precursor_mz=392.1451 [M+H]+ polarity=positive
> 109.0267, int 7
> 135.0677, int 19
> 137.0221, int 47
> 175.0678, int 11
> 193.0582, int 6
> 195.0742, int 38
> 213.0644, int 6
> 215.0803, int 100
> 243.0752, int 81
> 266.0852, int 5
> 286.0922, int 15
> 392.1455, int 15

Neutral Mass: 391.1368
Formula: C17H16F3N7O
Precursor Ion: C17H17F3N7O+
Groups: pyridine; pyrrolidine; trifluoromethyl
Smiles: FC(F)(F)C1(c2nc(-c3nnc(C4CC4)[nH]3)no2)CCN(c2ccccn2)C1
Instrument: Bruker timsTOF Pro 2
Collision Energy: 40 eV
Ccs: 184.3
